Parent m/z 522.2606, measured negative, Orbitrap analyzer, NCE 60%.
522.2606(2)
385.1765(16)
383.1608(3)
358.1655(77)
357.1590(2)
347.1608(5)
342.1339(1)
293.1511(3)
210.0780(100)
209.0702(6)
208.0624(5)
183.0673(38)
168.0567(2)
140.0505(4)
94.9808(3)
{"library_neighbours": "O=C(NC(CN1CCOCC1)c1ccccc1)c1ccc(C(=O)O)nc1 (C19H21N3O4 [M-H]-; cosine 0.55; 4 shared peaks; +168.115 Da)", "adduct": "[M-H]-", "formula": "C30H33N7O2", "name": "Discontinued See A191400", "smiles": "C=CC(=O)N1CCCC(n2nc(-c3cccc(C(=O)Nc4ccc(C(C)C)c(C)c4)c3)c3c(N)ncnc32)C1"}
